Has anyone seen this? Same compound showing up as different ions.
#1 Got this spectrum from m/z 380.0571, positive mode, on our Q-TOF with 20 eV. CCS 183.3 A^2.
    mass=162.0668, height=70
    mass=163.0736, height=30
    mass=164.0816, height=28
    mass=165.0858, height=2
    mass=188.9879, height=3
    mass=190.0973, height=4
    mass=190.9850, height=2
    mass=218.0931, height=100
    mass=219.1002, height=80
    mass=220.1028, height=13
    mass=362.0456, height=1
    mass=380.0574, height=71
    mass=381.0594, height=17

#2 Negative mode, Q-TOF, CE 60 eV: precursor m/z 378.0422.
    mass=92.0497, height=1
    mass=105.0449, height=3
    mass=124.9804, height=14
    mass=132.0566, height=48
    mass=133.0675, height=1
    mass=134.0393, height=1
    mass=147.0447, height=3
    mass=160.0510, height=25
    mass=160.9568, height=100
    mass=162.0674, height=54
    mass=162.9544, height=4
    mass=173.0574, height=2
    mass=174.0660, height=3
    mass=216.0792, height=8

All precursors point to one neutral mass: 379.0498 from 380.0571 as [M+H]+, 379.0495 from 378.0422 as [M-H]-.
Formula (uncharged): C17H15Cl2N3O3. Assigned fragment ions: from the [M-H]- precursor, 162.0674 C8H8N3O-; 160.9568 C6H3Cl2O-; 160.0510 C8H6N3O-; 132.0566 C7H6N3-; 124.9804 C6H2ClO-. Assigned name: 4-[2-(2,3-dichlorophenoxy)propanoyl]-8-methyl-1H,2H,3H,4H-pyrido[2,3-b]pyrazin-2-one. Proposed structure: Cc1ccnc2c1NC(=O)CN2C(=O)C(C)Oc1cccc(Cl)c1Cl.
